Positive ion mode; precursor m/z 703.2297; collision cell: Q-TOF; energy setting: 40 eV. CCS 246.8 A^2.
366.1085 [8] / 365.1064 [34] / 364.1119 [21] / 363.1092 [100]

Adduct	[2M+Na]+
Formula	C16H21ClN2O4
